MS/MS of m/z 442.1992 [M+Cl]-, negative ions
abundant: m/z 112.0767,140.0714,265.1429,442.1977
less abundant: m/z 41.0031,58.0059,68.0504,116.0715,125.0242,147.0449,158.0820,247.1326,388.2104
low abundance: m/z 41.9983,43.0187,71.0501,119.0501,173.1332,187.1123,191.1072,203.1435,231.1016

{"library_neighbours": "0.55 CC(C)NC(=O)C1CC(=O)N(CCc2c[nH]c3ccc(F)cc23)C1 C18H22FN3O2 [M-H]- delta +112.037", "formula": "C22H33NO6", "class": "Organoheterocyclic compounds / Naphthofurans", "np_class": "Terpenoids > Sesquiterpenoids > Drimane sesquiterpenoids", "name": "Berkedrimane B", "smiles": "CC(=O)NC(C(=O)OC1CCC(C)(C)C2CC=C3C(=O)OCC3(O)C12C)C(C)C", "reported_from": "Penicillium solitum", "instrument": "Orbitrap ID-X, MSn scans merged into one pseudo-MS2", "collision_energy": "NCE 20/30/40/60 merged"}
